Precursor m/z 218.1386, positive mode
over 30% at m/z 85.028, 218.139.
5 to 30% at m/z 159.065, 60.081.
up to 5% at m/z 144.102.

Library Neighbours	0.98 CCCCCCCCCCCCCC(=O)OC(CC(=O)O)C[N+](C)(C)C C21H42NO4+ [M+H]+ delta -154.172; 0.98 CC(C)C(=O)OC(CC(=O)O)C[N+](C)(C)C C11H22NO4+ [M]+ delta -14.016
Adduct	[M]+
Formula	C10H20NO4+
Diagnostic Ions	85.028 = acylcarnitine marker, 60.081 = protonated trimethylamine
Class	Fatty Acyls / Fatty acid esters
Smiles	CCC(=O)OC(CC(=O)O)C[N+](C)(C)C
Name	Propionyl-L-Carnitine
Main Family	Hominidae
Instrument	Orbitrap ID-X
Collision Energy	NCE 20
